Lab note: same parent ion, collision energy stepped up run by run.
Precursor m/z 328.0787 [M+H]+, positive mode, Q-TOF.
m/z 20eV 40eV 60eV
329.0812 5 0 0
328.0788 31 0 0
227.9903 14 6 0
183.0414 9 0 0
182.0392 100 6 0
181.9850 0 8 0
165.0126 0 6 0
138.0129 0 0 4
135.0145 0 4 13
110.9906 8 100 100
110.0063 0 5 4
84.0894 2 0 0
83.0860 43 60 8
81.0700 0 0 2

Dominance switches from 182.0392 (C7H8N3OS+) to 110.9906 (C5H3OS+) across the collision energy range.
1. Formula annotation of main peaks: 227.9903 C7H6N3O2S2+, 182.0392 C7H8N3OS+, 110.9906 C5H3OS+, 83.0860 C6H11+
2. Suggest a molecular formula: C13H17N3O3S2
3. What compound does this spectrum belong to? 1-(1-methylcyclobutyl)-N-{[5-(thiophen-2-yl)-1,2,4-oxadiazol-3-yl]methyl}methanesulfonamide
4. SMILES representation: CC1(CS(=O)(=O)NCc2noc(-c3cccs3)n2)CCC1
